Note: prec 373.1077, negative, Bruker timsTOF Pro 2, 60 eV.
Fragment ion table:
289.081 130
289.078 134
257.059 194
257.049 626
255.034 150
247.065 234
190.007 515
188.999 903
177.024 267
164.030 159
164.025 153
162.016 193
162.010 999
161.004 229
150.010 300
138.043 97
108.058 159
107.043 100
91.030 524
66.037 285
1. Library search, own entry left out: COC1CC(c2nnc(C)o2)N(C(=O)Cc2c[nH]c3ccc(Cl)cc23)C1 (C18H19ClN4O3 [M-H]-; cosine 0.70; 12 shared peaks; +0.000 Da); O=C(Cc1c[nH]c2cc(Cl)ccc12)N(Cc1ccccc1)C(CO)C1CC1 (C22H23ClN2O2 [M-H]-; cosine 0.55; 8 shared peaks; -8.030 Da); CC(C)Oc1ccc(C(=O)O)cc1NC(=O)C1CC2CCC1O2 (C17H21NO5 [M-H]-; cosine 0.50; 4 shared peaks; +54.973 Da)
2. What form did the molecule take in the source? [M-H]-
3. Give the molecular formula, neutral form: C18H19ClN4O3
4. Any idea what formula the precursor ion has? C18H18ClN4O3-
5. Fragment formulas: 257.049 C14H10ClN2O-; 247.065 C13H12ClN2O-; 190.007 C10H5ClNO-; 177.024 C9H6ClN2-; 162.010 C9H5ClN-; 150.010 C8H5ClN-; 91.030 C5H3N2-; 66.037 C4H4N-
6. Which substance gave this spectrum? 2-(6-chloro-1H-indol-3-yl)-1-[(2R,4R)-4-methoxy-2-(5-methyl-1,3,4-oxadiazol-2-yl)pyrrolidin-1-yl]ethan-1-one
7. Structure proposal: COC1CC(c2nnc(C)o2)N(C(=O)Cc2c[nH]c3cc(Cl)ccc23)C1
